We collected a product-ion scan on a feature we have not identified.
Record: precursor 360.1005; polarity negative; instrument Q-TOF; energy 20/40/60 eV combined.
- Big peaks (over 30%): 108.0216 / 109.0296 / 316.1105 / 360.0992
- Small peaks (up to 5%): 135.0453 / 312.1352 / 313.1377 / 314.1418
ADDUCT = [M-H]-
FORMULA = C19H20ClNO4
SMILES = CCN(Cc1c(Cl)cccc1C(=O)O)CC1COc2ccccc2O1
